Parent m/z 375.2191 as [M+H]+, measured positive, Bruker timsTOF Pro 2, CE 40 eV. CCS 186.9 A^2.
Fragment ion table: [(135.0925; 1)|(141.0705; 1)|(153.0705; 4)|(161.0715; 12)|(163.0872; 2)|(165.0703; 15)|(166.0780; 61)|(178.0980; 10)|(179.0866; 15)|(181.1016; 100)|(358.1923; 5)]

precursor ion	C23H27N4O+
fragments	358.1923 C23H24N3O+, 181.1016 C14H13+, 179.0866 C14H11+, 178.0980 C9H12N3O+, 166.0780 C13H10+, 165.0703 C13H9+, 161.0715 C9H9N2O+, 153.0705 C12H9+
formula	C23H26N4O
smiles	Cc1ccccc1-c1ccccc1CNCC1CCn2ncc(C(N)=O)c2C1
